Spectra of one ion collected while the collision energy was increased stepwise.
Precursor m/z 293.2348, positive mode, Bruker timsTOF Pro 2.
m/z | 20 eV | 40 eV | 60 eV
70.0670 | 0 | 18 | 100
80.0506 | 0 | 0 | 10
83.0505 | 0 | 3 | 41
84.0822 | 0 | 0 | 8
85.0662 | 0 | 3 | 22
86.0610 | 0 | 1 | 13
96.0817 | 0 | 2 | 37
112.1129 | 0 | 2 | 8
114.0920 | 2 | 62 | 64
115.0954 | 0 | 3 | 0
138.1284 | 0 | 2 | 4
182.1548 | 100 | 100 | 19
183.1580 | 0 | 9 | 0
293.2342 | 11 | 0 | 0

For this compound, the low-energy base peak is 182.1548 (C11H20NO+) and the high-energy base peak is 70.0670 (C4H8N+).
{"adduct": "[M+H]+", "fragments": "182.1548 C11H20NO+; 114.0920 C6H12NO+; 96.0817 C6H10N+; 85.0662 C5H9O+; 83.0505 C5H7O+; 80.0506 C5H6N+; 70.0670 C4H8N+", "formula": "C16H28N4O", "smiles": "CCn1c(C)nnc1CN(CC1CCCO1)C1CCCC1"}
